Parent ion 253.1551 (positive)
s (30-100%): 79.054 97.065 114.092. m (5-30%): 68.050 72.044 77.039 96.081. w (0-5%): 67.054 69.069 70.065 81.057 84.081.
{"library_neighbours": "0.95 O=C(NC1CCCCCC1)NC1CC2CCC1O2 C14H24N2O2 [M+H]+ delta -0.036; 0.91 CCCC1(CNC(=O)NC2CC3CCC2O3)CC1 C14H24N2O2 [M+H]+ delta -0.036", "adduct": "[M+H]+", "neutral_mass": "252.1474", "formula": "C13H20N2O3", "fragments": "114.092 C6H12NO+; 97.065 C6H9O+; 79.054 C6H7+", "smiles": "O=C(NC1CC2CCC1O2)NC1CC2CCC1O2", "name": "1,3-bis({7-oxabicyclo[2.2.1]heptan-2-yl})urea", "instrument": "Bruker timsTOF Pro 2", "collision_energy": "40 eV", "ccs": "154.3"}
